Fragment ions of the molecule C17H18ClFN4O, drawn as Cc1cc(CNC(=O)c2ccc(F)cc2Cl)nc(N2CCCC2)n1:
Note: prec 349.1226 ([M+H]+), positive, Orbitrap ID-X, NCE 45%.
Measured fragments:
dominant	156.9849 [C7H3ClFO+] / 176.1182 [C10H14N3+]
intermediate	70.0650 [C4H8N+] / 192.1368 [C10H16N4+] / 331.1117 [C17H17ClFN4+] / 349.1222 [C17H19ClFN4O+]
minor	191.1289 [C10H15N4+]
